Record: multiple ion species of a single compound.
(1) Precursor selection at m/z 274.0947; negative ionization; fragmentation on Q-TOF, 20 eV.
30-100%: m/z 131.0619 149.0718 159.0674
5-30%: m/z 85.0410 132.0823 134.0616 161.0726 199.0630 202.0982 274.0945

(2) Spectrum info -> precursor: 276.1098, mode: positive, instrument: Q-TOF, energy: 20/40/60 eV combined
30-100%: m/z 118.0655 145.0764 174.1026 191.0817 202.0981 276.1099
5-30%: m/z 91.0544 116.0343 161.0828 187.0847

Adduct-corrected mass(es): 275.1020 from 274.0947 as [M-H]-, 275.1025 from 276.1098 as [M+H]+.
formula	C12H13N5O3
fragments	from the [M+H]+ precursor, 161.0828 C8H9N4+, 116.0343 C4H6NO3+, 91.0544 C7H7+
smiles	Cc1ccc(-c2nnn(CC(=O)NCC(=O)O)n2)cc1
